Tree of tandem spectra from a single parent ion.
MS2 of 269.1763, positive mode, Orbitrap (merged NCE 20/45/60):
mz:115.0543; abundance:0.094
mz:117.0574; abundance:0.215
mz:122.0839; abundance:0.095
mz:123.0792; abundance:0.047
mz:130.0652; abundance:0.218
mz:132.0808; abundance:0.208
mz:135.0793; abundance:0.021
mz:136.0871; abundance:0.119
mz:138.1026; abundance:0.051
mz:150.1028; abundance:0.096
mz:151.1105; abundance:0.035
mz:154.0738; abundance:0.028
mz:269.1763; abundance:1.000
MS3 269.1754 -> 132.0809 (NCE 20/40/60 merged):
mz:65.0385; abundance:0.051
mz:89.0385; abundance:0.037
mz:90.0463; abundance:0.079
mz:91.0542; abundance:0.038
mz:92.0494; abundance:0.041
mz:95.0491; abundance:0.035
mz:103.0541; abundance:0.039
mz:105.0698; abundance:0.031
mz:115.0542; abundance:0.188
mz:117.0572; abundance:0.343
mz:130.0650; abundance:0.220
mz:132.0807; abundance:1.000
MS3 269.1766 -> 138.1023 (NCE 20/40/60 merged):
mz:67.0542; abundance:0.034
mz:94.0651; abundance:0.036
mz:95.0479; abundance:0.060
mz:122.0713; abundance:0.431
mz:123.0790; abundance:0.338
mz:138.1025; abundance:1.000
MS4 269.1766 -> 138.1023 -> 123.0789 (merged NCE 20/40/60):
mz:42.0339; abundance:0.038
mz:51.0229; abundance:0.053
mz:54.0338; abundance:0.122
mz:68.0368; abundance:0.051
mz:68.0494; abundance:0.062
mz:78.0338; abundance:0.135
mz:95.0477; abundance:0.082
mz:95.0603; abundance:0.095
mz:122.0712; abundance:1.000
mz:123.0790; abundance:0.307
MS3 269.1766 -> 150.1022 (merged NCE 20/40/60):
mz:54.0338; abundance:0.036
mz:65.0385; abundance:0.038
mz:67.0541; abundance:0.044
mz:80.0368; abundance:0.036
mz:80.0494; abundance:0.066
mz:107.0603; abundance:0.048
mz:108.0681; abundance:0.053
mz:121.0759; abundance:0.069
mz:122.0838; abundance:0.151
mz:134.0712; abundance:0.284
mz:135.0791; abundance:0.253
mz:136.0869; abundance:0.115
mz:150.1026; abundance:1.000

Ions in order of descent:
C16H21N4+ -(C7H11N3)-> C9H10N+
C16H21N4+ -(C9H9N)-> C7H12N3+ -(CH3)-> C6H9N3+
C16H21N4+ -(C8H9N)-> C8H12N3+
What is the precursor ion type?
[M+H]+
Molecular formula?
C16H20N4
Any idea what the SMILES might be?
CC(C)c1cc(N2CCCC2c2cccnc2)ncn1
